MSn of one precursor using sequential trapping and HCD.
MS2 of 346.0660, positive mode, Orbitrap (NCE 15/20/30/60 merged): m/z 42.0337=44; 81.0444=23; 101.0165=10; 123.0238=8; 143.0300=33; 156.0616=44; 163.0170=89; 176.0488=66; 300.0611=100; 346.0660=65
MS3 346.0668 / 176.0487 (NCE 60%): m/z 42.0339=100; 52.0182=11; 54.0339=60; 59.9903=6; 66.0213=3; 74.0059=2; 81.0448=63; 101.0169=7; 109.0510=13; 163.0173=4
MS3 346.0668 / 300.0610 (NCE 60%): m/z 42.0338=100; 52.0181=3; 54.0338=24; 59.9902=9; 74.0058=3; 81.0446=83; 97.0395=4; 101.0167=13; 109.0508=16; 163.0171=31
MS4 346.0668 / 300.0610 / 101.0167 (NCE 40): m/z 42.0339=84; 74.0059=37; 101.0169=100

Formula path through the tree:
C13H14F2N3O4S+, minus C8H4F2O2 gives C5H10N3O2S+
C13H14F2N3O4S+, minus CH2O2 gives C12H12F2N3O2S+, minus C9H7F2NO2 gives C3H5N2S+
- Fragmented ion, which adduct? [M+H]+
- Which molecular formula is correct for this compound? C13H13F2N3O4S
- Top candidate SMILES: CN(C(C(=O)O)c1c(F)cccc1F)S(=O)(=O)c1cn(C)cn1
